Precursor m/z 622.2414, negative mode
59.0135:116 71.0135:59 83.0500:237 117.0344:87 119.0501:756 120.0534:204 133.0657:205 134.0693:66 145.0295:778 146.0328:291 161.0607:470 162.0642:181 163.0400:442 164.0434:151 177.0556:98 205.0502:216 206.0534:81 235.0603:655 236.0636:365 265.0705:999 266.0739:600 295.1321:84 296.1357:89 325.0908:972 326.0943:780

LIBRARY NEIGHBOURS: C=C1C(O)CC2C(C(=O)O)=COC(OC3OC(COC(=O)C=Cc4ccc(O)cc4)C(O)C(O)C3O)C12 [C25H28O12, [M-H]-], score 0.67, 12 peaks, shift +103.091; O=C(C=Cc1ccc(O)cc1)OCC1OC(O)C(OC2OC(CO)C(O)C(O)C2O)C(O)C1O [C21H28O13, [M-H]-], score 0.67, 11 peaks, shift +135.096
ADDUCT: [M]-
FORMULA: C34H38O11
FRAGMENTS: 265.0705 C13H13O6-, 235.0603 C12H11O5-, 161.0607 C10H9O2-, 145.0295 C9H5O2-, 119.0501 C8H7O-
DIAGNOSTIC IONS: 163.0400 = coumarate, 59.0135 = acetate or sugar cross-ring ion
SMILES: O=C(CCc1ccc(O)cc1)CC(CCc1ccc(O)cc1)OC1OC(COC(=O)C=Cc2ccc(O)cc2)C(O)C(O)C1O
INSTRUMENT: Orbitrap ID-X
COLLISION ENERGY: stepped or merged NCE 15/20/60
